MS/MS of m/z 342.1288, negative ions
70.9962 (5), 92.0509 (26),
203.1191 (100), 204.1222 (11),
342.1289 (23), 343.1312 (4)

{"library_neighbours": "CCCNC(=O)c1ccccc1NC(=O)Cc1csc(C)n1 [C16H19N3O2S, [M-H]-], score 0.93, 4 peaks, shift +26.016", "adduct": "[M-H]-", "formula": "C18H21N3O2S", "fragments": "203.1191 C12H15N2O-; 92.0509 C6H6N-", "smiles": "C(=O)(Nc1ccccc1)C1CCN(C(=O)Cc2csc(C)n2)CC1", "instrument": "Bruker timsTOF Pro 2", "collision_energy": "stepped 20/40/60 eV", "ccs": "190.6"}
